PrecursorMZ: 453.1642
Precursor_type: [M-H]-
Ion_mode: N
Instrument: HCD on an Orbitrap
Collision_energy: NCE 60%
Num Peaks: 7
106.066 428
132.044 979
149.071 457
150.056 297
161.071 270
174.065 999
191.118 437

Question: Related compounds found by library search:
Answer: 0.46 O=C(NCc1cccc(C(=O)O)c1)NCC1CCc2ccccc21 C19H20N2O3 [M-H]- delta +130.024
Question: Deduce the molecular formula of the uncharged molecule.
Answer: C20H22N8O5
Question: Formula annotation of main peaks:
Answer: 191.118 C11H15N2O-; 161.071 C9H9N2O-; 150.056 C8H8NO2-; 149.071 C8H9N2O-; 106.066 C7H8N-
Question: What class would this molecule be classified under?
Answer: Organic acids and derivatives > Carboxylic acids and derivatives > Amino acids, peptides, and analogues
Question: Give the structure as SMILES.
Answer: CN(Cc1cnc2nc(N)nc(N)c2n1)c1ccc(C(=O)NC(CCC(=O)O)C(=O)O)cc1
Question: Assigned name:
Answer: methotrexate
